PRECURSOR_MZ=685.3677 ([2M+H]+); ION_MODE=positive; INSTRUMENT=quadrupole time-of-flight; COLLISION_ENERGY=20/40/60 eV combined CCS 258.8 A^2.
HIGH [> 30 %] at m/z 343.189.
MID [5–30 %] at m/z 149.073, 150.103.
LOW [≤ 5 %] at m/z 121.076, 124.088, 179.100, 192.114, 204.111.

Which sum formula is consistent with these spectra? C17H22N6O2. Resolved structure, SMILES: Cc1cc(N2CCC(NC(=O)c3ccnc(N(C)C)c3)C2=O)n(C)n1. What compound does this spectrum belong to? N-[1-(1,3-dimethyl-1H-pyrazol-5-yl)-2-oxopyrrolidin-3-yl]-2-(dimethylamino)pyridine-4-carboxamide.
